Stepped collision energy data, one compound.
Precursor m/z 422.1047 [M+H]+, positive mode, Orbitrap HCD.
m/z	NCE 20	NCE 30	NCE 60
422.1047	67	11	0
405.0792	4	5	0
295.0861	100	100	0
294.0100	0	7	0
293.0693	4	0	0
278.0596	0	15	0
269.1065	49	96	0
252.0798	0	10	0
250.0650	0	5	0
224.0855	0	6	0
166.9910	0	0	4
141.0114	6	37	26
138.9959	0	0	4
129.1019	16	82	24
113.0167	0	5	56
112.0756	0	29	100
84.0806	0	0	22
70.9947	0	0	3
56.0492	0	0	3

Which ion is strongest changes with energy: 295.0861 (C12H15N4O3S+) at the low end, 112.0756 (C6H10NO+) at the high end.
1. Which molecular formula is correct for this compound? C18H20ClN5O3S
2. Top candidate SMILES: c1(NC(=O)Nc2nc(CC(=O)N3CCC(C(N)=O)CC3)cs2)ccc(Cl)cc1
3. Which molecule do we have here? 1-[2-(2-{[(4-CHLOROPHENYL)CARBAMOYL]AMINO}-1,3-THIAZOL-4-YL)ACETYL]PIPERIDINE-4-CARBOXAMIDE
